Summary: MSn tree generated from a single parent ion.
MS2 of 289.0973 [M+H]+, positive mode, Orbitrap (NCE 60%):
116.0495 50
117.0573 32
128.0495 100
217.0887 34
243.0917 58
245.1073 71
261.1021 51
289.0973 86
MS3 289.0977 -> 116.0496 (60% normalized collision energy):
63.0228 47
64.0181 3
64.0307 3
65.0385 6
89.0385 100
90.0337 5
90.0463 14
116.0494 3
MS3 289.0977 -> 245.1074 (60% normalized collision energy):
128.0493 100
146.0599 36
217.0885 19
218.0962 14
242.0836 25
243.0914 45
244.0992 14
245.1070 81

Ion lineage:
C18H13N2O2+ -(C10H7NO2)-> C8H6N+
C18H13N2O2+ -(CO2)-> C17H13N2+
formula: C18H12N2O2
smiles: O=C(O)c1cc(-c2c[nH]c3ccccc23)nc2ccccc12
